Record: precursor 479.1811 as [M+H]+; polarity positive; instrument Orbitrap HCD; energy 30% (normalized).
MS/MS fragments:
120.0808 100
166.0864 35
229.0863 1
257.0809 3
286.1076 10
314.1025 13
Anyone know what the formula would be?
C26H26N2O7
Canonical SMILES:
O=C(COc1ccc2c3c(c(=O)oc2c1)CCCC3)NCC(=O)NC(Cc1ccccc1)C(=O)O
Substance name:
EiM07-17378
